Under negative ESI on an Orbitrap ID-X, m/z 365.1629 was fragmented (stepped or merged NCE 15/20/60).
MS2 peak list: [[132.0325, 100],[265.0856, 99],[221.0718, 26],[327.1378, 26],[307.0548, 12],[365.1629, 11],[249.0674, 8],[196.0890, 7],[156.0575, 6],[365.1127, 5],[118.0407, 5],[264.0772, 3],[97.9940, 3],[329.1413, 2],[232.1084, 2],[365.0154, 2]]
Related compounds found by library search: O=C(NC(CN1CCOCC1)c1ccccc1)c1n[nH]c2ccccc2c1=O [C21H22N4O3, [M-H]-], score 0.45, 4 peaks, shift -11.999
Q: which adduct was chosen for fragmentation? [M-H]-
Mass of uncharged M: 366.1692
Formula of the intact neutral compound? C20H22N4O3
Structure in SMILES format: O=C(NCc1ccccc1)Nc1ccc2onc(CN3CCOCC3)c2c1
